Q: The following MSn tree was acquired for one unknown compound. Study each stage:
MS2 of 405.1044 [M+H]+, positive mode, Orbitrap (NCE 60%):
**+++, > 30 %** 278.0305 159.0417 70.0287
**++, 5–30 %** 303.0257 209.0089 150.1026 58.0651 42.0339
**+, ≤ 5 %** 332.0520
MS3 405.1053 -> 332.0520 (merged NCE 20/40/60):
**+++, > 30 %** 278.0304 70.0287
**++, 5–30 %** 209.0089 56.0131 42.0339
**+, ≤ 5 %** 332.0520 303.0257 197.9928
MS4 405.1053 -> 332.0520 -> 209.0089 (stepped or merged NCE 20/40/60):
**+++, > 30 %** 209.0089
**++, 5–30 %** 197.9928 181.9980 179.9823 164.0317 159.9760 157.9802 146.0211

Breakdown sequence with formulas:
C15H17ClF3N6O2+ -(C3H7NO)-> C12H10ClF3N5O+ -(C5H5N3O)-> C7H5ClF3N2+
1. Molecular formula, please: C15H16ClF3N6O2
2. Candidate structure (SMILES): CN(C)C(=O)Cn1nc2n(c1=O)CCN(c1ncc(C(F)(F)F)cc1Cl)C2
